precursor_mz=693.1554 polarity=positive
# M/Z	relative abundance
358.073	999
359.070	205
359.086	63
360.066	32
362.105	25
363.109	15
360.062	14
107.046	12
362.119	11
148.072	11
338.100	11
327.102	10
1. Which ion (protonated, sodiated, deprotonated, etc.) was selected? [2M+Na]+
2. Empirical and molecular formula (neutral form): C16H17NO5S
3. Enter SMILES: COc1ccc(CC(=O)O)cc1S(=O)(=O)Nc1ccc(C)cc1
4. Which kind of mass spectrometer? Bruker timsTOF Pro 2
5. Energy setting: 20/40/60 eV combined
6. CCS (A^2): 248.9
